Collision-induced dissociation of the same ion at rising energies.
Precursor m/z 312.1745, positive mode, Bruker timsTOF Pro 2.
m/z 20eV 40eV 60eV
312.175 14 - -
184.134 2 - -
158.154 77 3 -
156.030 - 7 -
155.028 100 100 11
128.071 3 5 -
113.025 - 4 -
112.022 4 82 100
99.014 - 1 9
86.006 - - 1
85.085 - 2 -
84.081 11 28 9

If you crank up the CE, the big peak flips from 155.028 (C6H7N2OS+) to 112.022 (C5H6NS+).
Determine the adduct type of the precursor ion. [M+H]+
Anyone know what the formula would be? C15H25N3O2S
Proposed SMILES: CC(C)COC1CCN(C(=O)NCCc2nccs2)CC1
